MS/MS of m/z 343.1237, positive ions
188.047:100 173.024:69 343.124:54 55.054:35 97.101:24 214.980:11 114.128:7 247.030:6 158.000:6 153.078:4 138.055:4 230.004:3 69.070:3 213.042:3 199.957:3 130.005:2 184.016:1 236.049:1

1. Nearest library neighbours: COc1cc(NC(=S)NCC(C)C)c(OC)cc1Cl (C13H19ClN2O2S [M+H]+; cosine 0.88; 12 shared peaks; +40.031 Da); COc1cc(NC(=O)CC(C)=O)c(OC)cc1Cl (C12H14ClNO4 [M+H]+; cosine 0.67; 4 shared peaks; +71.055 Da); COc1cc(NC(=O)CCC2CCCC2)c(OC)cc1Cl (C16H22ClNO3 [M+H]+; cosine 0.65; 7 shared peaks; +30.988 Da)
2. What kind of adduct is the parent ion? [M+H]+
3. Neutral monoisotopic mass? 342.1169
4. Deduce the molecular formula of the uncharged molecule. C16H23ClN2O2S
5. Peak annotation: 188.047 C8H11ClNO2+, 173.024 C7H8ClNO2+, 55.054 C4H7+
6. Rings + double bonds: 6
7. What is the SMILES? COc1cc(NC(=S)NC2CCCCCC2)c(OC)cc1Cl
8. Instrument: Orbitrap ID-X
9. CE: stepped or merged NCE 20/30/60
